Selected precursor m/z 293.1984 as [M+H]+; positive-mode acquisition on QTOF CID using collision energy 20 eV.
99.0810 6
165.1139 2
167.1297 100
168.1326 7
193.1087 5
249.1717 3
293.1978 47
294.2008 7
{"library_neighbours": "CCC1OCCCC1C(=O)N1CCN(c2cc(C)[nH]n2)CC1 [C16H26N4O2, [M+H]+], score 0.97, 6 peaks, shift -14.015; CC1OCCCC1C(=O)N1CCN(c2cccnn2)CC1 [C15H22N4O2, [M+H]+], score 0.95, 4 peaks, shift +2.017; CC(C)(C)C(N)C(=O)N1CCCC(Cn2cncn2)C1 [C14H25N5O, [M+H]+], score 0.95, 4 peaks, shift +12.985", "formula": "C15H24N4O2", "precursor_ion": "C15H25N4O2+", "fragments": "193.1087 C9H13N4O+; 167.1297 C8H15N4+; 99.0810 C6H11O+", "groups": "amide; piperazine; pyrazole", "smiles": "Cc1cc(N2CCN(C(=O)C3CCCOC3C)CC2)n[nH]1"}
